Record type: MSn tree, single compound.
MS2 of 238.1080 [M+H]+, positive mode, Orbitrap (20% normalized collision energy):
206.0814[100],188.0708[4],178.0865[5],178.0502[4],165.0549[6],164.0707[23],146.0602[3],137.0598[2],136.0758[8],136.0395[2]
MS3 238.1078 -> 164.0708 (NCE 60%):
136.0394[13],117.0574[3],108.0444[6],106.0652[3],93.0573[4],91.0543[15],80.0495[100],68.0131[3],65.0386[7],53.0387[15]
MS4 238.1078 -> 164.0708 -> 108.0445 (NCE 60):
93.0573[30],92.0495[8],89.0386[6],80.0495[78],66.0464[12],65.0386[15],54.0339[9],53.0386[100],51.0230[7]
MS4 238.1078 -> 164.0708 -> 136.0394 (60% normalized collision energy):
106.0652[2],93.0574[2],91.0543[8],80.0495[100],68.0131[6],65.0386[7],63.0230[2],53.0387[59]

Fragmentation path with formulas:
C12H16NO4+ -(C3H6O2)-> C9H10NO2+ -(C3H4O)-> C6H6NO+
C12H16NO4+ -(C3H6O2)-> C9H10NO2+ -(C2H4)-> C7H6NO2+
{"formula": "C12H15NO4", "smiles": "CCOc1cc(NC(C)=O)ccc1C(=O)OC", "name": "Ethopabate"}
